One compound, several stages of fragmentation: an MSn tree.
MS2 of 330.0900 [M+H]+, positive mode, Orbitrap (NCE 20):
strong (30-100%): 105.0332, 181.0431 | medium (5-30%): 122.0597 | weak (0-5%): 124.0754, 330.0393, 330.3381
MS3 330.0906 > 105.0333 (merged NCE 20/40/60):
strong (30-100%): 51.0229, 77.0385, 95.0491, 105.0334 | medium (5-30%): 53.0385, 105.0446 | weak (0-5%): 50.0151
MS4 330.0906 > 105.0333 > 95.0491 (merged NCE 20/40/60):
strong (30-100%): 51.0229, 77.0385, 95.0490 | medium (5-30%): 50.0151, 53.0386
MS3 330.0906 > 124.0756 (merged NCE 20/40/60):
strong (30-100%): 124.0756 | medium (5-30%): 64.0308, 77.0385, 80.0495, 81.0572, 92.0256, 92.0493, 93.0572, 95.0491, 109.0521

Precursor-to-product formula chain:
C16H16N3O3S+ -(C9H11N3O2S)-> C7H5O+
C16H16N3O3S+ -(C9H6N2O2S)-> C7H10NO+
Formula	C16H15N3O3S
Smiles	COc1cccc(NC(=O)NC(=S)NC(=O)c2ccccc2)c1
